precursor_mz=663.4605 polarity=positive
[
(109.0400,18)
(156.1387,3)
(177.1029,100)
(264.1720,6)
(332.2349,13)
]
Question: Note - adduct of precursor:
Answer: [2M+H]+
Question: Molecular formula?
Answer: C19H29N3O2
Question: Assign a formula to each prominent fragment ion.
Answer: 332.2349 C19H30N3O2+; 177.1029 C10H13N2O+; 109.0400 C5H5N2O+
Question: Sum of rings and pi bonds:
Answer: 7
Question: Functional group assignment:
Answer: amide, piperidine, pyrazole
Question: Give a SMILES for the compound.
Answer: Cc1c(C(=O)N2CCC(C3CCCO3)CC2)cnn1C1CCCC1
Question: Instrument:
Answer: Bruker timsTOF Pro 2
Question: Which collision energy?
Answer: 60 eV
Question: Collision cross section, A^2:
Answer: 268.9
